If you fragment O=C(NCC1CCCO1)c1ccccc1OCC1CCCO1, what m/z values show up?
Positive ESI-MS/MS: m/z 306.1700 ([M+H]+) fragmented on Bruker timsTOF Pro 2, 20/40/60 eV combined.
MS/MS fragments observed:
83.0500 | 0.523 = C5H7O+ / 87.0449 | 0.110 = C4H7O2+ / 123.0447 | 0.167 = C7H7O2+ / 159.0449 | 0.106 = C10H7O2+ / 187.0763 | 0.264 = C12H11O2+ / 205.0867 | 0.443 = C12H13O3+ / 222.1133 | 0.086 = C12H16NO3+ / 306.1705 | 1.000 = C17H24NO4+
